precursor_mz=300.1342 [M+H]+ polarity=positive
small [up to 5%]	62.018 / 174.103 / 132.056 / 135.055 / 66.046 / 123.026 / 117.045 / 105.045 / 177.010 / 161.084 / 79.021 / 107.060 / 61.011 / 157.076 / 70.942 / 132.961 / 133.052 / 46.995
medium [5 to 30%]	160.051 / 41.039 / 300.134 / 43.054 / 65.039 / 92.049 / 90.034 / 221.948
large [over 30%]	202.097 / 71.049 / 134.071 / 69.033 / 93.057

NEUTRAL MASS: 299.1270
FORMULA: C16H17N3O3
FRAGMENTS: 202.097 C11H12N3O+; 134.071 C7H8N3+; 71.049 C4H7O+
SMILES: O=C(Nc1cccc(-c2noc(C3CCCO3)n2)c1)C1CC1
INSTRUMENT: Orbitrap ID-X, MSn scans merged into one pseudo-MS2
COLLISION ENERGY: stepped or merged NCE 15/20/40/60
